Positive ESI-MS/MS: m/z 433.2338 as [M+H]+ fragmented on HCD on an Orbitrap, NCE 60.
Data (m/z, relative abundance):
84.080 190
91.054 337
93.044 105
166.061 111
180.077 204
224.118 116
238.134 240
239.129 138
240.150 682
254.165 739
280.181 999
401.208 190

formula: C24H28N6O2
precursor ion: C24H29N6O2+
fragments: 280.181 C18H22N3+, 254.165 C16H20N3+, 240.150 C15H18N3+
diagnostic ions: 91.054 = benzyl/tropylium
smiles: COC(=O)c1cnc(N2CCN(c3nnc(Cc4ccccc4)c(C)c3C)CC2C)cn1
